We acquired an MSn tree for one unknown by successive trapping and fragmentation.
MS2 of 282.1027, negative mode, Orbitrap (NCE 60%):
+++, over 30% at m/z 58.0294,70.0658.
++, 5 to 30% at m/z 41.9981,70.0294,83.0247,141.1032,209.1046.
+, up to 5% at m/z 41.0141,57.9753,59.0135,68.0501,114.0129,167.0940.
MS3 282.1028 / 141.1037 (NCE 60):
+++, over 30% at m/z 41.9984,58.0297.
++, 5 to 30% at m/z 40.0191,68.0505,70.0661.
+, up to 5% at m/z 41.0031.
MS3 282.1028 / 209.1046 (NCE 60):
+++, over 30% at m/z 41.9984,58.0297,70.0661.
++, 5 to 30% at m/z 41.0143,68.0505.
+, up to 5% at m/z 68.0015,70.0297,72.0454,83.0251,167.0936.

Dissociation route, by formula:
C11H16N5O2S-, minus C4H3N3OS gives C7H13N2O-
adduct	[M-H]-
formula	C11H17N5O2S
smiles	CC(=O)N1CCCN(C(=O)Nc2nnc(C)s2)CC1
